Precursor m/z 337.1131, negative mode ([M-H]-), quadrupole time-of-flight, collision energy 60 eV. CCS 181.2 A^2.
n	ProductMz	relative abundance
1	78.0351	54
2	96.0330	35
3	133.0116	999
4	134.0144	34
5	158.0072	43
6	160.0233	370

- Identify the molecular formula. C18H18N4OS
- Molecular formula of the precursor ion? C18H17N4OS-
- Which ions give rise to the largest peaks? 160.0233 C9H6NS-, 158.0072 C9H4NS-, 78.0351 C5H4N-
- Structure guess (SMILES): CC(NC(=O)NCc1cccnc1)c1nc(-c2ccccc2)cs1
